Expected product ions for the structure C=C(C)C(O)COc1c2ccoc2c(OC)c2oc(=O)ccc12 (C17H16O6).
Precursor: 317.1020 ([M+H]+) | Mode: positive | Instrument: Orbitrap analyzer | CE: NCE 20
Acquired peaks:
(67.0539, 4),(85.0645, 7),
(231.0291, 100),(233.0448, 56),
(299.0922, 4),(317.1029, 2)
